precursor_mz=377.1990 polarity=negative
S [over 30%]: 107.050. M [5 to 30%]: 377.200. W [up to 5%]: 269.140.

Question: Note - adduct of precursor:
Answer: [M-H]-
Question: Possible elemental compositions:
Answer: C19H27FN4O3 (-1.2 ppm), C22H26N4O2 (+1.9 ppm), C17H27ClN8 (+4.1 ppm), C16H30F4O5 (+8.8 ppm); 51 CHNOPSFCl formulas within 10 ppm
Question: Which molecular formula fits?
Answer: C22H26N4O2
Question: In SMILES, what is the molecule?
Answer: Cc1cccc(OCCNC(=O)c2cc(C3CC3)nc3c2cnn3C(C)C)c1
Question: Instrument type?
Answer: Bruker timsTOF Pro 2
Question: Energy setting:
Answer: 20 eV
Question: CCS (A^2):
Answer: 206.3
